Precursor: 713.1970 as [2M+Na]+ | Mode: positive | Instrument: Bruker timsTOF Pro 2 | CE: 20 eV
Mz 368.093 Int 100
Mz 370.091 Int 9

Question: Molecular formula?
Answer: C18H19NO4S
